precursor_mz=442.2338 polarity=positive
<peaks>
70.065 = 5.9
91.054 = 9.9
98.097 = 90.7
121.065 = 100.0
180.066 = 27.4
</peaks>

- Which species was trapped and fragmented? [M+H]+
- Formulas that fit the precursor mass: C24H31N3O5 (+0.3 ppm), C19H32ClN7O3 (+2.3 ppm), C22H36NO6P (-3.4 ppm); 49 CHNOPSFCl formulas within 5 ppm
- What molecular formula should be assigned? C24H31N3O5
- Fragment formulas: 121.065 C8H9O+, 98.097 C6H12N+, 91.054 C7H7+, 70.065 C4H8N+
- Candidate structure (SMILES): COc1cccc(CNC(=O)C2(C)CCCN(C(=O)Nc3cc(OC)cc(OC)c3)C2)c1
- Structure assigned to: N1-(3,5-DIMETHOXYPHENYL)-N3-[(3-METHOXYPHENYL)METHYL]-3-METHYLPIPERIDINE-1,3-DICARBOXAMIDE
- MS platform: Orbitrap ID-X
- Collision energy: NCE 60%
